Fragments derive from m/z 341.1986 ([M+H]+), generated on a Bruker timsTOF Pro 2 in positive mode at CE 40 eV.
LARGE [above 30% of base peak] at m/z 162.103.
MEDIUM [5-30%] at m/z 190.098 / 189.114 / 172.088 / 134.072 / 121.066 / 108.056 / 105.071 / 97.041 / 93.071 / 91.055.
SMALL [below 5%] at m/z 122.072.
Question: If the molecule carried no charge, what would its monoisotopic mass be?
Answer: 340.1899
Question: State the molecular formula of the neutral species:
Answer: C19H24N4O2
Question: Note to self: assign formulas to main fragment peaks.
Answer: 162.103 C9H12N3+; 134.072 C7H8N3+; 108.056 C5H6N3+; 105.071 C8H9+; 93.071 C7H9+
Question: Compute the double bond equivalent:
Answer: 10
Question: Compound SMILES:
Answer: COCc1ccccc1CNC(=O)C1CCCN(c2ncccn2)C1
